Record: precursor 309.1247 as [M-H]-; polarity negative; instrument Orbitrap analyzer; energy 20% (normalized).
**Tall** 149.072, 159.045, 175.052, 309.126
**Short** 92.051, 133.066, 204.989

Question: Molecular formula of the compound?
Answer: C18H18N2O3
Question: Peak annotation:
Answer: 175.052 C9H7N2O2-; 159.045 C10H7O2-; 149.072 C8H9N2O-; 133.066 C9H9O-
Question: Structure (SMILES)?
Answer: CNC(=O)c1cccc(NC(=O)C2CCOc3ccccc32)c1
